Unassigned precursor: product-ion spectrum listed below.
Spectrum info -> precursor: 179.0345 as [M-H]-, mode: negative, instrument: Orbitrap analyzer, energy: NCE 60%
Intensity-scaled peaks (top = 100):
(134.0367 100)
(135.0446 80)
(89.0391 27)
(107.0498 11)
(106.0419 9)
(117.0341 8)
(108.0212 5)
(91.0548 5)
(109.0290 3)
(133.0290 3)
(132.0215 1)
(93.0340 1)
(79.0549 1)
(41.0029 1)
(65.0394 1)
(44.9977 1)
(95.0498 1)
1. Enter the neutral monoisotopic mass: 180.0423
2. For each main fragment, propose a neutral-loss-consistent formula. 135.0446 C8H7O2-, 134.0367 C8H6O2-, 107.0498 C7H7O-, 106.0419 C7H6O-, 89.0391 C7H5-
3. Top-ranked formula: C9H8O4
4. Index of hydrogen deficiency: 6
5. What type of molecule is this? Hydroxycinnamic acids and derivatives
6. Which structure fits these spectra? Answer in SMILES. OC(=O)C=Cc1ccc(O)c(O)c1
7. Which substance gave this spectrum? caffeic acid
8. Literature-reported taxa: Vitis vinifera, Olea europaea and 433 more
